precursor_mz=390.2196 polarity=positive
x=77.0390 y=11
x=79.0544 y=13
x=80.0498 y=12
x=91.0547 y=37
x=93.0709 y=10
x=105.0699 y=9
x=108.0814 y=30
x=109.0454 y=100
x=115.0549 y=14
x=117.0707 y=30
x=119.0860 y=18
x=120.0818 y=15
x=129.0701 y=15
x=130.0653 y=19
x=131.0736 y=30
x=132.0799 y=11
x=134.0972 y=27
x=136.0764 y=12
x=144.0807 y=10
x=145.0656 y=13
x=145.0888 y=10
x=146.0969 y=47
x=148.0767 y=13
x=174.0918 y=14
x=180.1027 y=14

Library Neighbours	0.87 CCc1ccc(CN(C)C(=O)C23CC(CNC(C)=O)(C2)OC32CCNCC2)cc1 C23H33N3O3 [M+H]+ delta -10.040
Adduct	[M+H]+
Formula	C21H28FN3O3
Fragments	174.0918 C11H12NO+, 146.0969 C10H12N+, 130.0653 C9H8N+, 109.0454 C7H6F+, 91.0547 C7H7+, 80.0498 C5H6N+, 79.0544 C6H7+, 77.0390 C6H5+
Diagnostic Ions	109.0454 = fluorobenzyl; 91.0547 = benzyl/tropylium; 77.0390 = phenyl
Smiles	CC(=O)NCC12CC(C(=O)N(C)Cc3cccc(F)c3)(C1)C1(CCNCC1)O2
Instrument	Bruker timsTOF Pro 2
Collision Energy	60 eV
Ccs	193.0
